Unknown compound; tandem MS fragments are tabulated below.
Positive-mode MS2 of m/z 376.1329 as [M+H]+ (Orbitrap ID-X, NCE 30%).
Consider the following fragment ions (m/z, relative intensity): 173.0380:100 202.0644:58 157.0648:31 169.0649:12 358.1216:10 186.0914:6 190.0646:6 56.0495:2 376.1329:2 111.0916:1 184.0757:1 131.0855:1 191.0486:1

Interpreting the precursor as [M+H]+ gives M = 376.1329 - 1.0073, i.e. 375.1256 Da.
Q: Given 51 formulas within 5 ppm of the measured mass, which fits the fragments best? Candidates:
C16H15F2N7O2 +0.3 ppm, 100%
C18H21N3O4S +0.9 ppm, 100%
C17H19FN5O2P -1.1 ppm, 100%
C13H16F3N7O3 -2.8 ppm, 100%
C19H14FN7O +3.3 ppm, 100%
Fragment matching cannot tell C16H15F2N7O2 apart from C18H21N3O4S; the correct formula is C18H21N3O4S (+0.9 ppm, RDBE 10).
Diagnostic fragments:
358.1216 C18H20N3O3S+, loss of water (H2O)
202.0644 C7H12N3O2S+, loss of C11H10O2
190.0646 C6H12N3O2S+, loss of C12H10O2
186.0914 C12H12NO+, loss of C6H10N2O3S
173.0380 C6H9N2O2S+, loss of C12H13NO2
169.0649 C12H9O+, loss of C6H13N3O3S
157.0648 C11H9O+, loss of C7H13N3O3S
The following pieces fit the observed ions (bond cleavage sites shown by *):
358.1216 *C(=O)c1ccccc1C1(*)CCN(S(=O)(=O)c2c(C)nn(C)c2C)CC1
190.0646 *N(*)S(=O)(=O)c1c(C)nn(C)c1C
173.0380 *S(=O)(=O)c1c(C)nn(C)c1C
Formula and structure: C18H21N3O4S; Cc1nn(C)c(C)c1S(=O)(=O)N1CCC2(CC1)OC(=O)c1ccccc12
